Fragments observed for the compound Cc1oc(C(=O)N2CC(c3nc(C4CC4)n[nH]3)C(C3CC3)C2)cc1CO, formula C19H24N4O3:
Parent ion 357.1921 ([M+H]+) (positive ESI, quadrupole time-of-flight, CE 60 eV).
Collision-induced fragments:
93.0339   17 | 121.0287   100 | 123.0793   6 | 136.0876   5 | 139.0397   97 | 174.1035   5 | 186.1033   5 | 188.1186   8
CCS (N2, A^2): 190.7
